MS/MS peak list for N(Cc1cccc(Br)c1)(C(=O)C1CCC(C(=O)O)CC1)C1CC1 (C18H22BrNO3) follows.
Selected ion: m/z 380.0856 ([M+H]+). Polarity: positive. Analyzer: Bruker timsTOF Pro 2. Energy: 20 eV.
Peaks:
mz,intensity,formula
81.071,7,C6H9+
109.065,8,C7H9O+
127.076,11,C7H11O2+
168.965,11,C7H6Br+
226.023,100,C10H13BrN+
380.086,27,C18H23BrNO3+
Collision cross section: 185.6
